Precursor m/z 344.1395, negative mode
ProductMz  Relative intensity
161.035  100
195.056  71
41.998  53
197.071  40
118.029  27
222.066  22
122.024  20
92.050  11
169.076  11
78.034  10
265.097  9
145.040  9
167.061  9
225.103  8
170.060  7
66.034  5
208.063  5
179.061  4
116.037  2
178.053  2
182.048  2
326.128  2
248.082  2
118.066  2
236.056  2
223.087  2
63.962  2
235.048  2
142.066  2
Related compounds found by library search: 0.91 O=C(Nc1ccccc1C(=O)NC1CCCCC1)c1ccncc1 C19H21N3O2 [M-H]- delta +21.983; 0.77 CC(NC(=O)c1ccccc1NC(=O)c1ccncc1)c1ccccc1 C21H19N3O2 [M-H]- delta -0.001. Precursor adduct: [M-H]-. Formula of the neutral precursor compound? C21H19N3O2. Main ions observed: 195.056 C12H7N2O-; 161.035 C8H5N2O2-; 41.998 CNO-. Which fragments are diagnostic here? 41.998 = cyanate. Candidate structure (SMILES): CC(NC(=O)c1ccccc1NC(=O)c1cccnc1)c1ccccc1. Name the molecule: N-(2-{[(1-phenylethyl)amino]carbonyl}phenyl)nicotinamide. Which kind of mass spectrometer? Orbitrap ID-X. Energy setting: NCE 60.
